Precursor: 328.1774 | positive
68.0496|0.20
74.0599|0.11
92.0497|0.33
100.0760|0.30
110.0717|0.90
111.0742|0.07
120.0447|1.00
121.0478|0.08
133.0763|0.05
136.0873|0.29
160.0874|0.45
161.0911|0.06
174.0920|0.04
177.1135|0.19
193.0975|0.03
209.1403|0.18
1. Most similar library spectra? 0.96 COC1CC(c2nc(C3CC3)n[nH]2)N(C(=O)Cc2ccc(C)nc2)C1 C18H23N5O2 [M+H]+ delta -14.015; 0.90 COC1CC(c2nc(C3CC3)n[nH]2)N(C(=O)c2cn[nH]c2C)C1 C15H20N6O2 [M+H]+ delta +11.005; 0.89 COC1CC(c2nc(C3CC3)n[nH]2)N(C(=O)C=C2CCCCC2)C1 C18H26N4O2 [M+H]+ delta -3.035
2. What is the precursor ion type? [M+H]+
3. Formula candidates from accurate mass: C9H23ClFN9O (+1.0 ppm), C11H27Cl2N7 (-1.1 ppm), C17H21N5O2 (+1.8 ppm), C13H26FNO7 (+2.4 ppm), C10H26N5O5P (+9.1 ppm); 30 CHNOPSFCl formulas within 10 ppm
4. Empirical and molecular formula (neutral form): C17H21N5O2
5. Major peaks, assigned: 177.1135 C9H13N4+, 160.0874 C9H10N3+, 136.0873 C7H10N3+, 120.0447 C7H6NO+, 110.0717 C5H8N3+, 100.0760 C5H10NO+, 92.0497 C6H6N+, 68.0496 C4H6N+
6. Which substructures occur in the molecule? amide; methoxy; pyridine; pyrrolidine
7. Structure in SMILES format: C1C(OC)CC(c2nc(C3CC3)n[nH]2)N1C(=O)Cc1cccnc1
8. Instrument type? Bruker timsTOF Pro 2
9. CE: 40 eV
10. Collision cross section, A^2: 177.8
